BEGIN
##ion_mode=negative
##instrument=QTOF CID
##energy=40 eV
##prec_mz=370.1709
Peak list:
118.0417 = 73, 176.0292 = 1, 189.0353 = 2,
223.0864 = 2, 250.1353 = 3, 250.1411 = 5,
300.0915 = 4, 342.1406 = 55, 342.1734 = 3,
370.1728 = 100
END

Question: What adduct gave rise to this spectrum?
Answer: [M-H]-
Question: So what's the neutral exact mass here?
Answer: 371.1780
Question: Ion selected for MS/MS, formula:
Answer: C19H24N5OS-
Question: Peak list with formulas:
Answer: 342.1406 C17H20N5OS-, 300.0915 C14H14N5OS-, 250.1411 C13H20N3S-
Question: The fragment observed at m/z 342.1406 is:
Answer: C17H20N5OS-
Question: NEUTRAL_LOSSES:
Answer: C2H4 (ethylene) to 342.1406
Question: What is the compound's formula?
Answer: C19H25N5OS
Question: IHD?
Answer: 10
Question: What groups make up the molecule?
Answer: amide, tertiary amine, pyridine, thiazole
Question: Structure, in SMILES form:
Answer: O=C(c1csc(Nc2ccccn2)n1)N1CCCN(CC2CCC2)CC1
Question: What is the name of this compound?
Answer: N-{4-[4-(cyclobutylmethyl)-1,4-diazepane-1-carbonyl]-1,3-thiazol-2-yl}pyridin-2-amine
